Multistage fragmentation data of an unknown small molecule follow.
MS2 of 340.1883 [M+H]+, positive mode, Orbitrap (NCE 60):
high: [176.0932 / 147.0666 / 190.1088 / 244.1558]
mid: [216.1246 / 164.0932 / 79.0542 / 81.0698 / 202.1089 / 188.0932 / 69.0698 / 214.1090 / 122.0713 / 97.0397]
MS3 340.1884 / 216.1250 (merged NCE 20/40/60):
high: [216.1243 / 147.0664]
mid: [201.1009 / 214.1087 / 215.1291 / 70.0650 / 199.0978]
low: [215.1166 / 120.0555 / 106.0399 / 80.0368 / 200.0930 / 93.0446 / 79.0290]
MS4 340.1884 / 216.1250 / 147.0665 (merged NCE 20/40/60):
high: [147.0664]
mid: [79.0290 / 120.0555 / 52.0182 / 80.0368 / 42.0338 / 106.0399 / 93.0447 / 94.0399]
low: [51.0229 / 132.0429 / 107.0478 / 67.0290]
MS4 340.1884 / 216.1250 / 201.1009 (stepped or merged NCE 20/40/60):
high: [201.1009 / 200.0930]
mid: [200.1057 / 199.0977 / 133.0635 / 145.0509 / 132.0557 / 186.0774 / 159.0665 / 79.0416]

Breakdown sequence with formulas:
C17H22N7O+, minus C6H8N2O gives C11H14N5+, minus C4H7N gives C7H7N4+
C17H22N7O+, minus C6H8N2O gives C11H14N5+, minus CH3 gives C10H11N5+
Formula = C17H21N7O
Name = 3-[(1-{1,6-dimethyl-1H-pyrazolo[3,4-d]pyrimidin-4-yl}piperidin-4-yl)methyl]-3,4-dihydropyrimidin-4-one
Smiles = Cc1nc(N2CCC(Cn3cnccc3=O)CC2)c2cnn(C)c2n1
